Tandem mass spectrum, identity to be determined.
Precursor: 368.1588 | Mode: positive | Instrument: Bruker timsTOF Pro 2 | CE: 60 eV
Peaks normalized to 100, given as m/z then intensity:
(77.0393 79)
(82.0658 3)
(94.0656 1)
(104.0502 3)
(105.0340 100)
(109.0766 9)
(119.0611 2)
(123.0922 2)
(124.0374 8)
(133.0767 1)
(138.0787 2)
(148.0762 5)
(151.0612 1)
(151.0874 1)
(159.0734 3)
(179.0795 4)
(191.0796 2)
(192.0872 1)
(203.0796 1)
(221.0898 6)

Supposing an [M+H]+ ion, M works out to 368.1588 - 1.0073 = 367.1515 Da.
Of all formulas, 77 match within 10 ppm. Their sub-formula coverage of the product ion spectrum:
C11H20F3N9S +0.2 ppm, 100%
C13H18FN9O3 -0.4 ppm, 100%
C15H21F4N3O3 -1.0 ppm, 100%
C18H20F3N3O2 +2.1 ppm, 100%
C16H17N9O2 +2.7 ppm, 100%
Fragments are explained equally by C18H20F3N3O2 and C16H17N9O2; identified formula C18H20F3N3O2 (+2.1 ppm, RDBE 9).
Explaining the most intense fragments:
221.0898 C9H12F3N2O+, loss of C9H9NO
179.0795 C7H10F3N2+, loss of C11H11NO2
148.0762 C9H10NO+, loss of C9H11F3N2O
105.0340 C7H5O+, loss of C11H16F3N3O; benzoyl
Bond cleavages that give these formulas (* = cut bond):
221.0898 *OCC(*)c1c(C)nn(CC(F)(F)F)c1C
179.0795 *c1c(C)nn(CC(F)(F)F)c1C
148.0762 *CCN(*)C(=O)c1ccccc1
105.0340 *C(=O)c1ccccc1
What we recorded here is 4-benzoyl-3-[3,5-dimethyl-1-(2,2,2-trifluoroethyl)-1H-pyrazol-4-yl]morpholine, with formula C18H20F3N3O2 and SMILES Cc1nn(CC(F)(F)F)c(C)c1C1COCCN1C(=O)c1ccccc1.
